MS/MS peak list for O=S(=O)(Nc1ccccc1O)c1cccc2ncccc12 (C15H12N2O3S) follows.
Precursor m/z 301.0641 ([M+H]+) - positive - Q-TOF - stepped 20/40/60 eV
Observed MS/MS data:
Ion m/z|intensity %|assignment
102.0465|8|
109.0523|7|C6H7NO+
128.0499|4|C9H6N+
129.0576|100|C9H7N+
194.0277|37|C9H8NO2S+
196.0253|3|
237.1026|2|
301.0647|28|C15H13N2O3S+
